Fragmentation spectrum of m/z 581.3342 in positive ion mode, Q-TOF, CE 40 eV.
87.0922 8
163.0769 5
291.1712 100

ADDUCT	[2M+H]+
FORMULA	C16H22N2O3
PRECURSOR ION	C32H45N4O6+
FRAGMENTS	291.1712 C16H23N2O3+; 163.0769 C10H11O2+; 87.0922 C4H11N2+
SMILES	c12cc(CCC(=O)N3CCC(N)C3)ccc1OCCCO2
NAME	1-(3-aminopyrrolidin-1-yl)-3-(3,4-dihydro-2H-1,5-benzodioxepin-7-yl)propan-1-one
